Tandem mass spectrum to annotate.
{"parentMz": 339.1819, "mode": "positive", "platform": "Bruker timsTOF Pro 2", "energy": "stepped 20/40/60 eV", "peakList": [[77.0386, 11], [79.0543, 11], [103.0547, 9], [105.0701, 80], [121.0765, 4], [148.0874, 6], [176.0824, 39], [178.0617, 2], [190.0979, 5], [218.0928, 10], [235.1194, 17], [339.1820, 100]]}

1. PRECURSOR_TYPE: [M+H]+
2. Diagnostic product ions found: 77.0386 = phenyl
3. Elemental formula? C19H22N4O2
4. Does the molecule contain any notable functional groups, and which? amide, phenol, benzene ring, pyrazole, pyrimidine
5. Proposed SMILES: Cc1nc2cc(O)nn2c(C)c1CCC(=O)NC(C)c1ccccc1
